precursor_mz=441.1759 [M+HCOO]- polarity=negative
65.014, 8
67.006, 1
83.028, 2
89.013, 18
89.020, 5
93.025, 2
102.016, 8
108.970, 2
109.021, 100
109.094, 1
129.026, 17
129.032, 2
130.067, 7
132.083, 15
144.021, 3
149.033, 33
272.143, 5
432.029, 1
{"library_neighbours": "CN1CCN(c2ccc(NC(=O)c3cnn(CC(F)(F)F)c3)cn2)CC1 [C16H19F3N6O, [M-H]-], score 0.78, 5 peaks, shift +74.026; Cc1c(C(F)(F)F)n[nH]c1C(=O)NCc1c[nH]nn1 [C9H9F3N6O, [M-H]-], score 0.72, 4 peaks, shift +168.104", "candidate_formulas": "C19H23F3N4O2 (+1.0 ppm), C17H28F3N2O3P (-3.2 ppm), C18H27F3O6 (+4.4 ppm); 101 CHNOPSFCl formulas within 10 ppm", "formula": "C19H23F3N4O2", "fragments": "149.033 C5H4F3N2-, 129.026 C5H3F2N2-, 109.021 C5H2FN2-, 89.013 C5HN2-, 65.014 C3HN2-", "rdbe": "9", "smiles": "Cc1cccc(C(CNC(=O)c2cnn(CC(F)(F)F)c2)N2CCOCC2)c1", "instrument": "Bruker timsTOF Pro 2", "collision_energy": "60 eV", "ccs": "203.5"}
